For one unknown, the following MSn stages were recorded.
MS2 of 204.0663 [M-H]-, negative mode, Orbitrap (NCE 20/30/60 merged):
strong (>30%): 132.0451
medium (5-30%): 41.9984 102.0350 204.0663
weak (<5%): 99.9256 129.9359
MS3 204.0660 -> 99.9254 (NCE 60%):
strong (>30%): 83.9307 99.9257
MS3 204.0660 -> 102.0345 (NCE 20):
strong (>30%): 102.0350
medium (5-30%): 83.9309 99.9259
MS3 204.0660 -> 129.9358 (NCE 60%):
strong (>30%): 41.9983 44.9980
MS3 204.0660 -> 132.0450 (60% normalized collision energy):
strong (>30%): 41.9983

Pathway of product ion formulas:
C11H10NO3- -(C4H6O3)-> C7H4N-
C11H10NO3- -(C3H4O2)-> C8H6NO-
State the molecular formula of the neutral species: C11H11NO3
Canonical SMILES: O=C(O)CCN1Cc2ccccc2C1=O
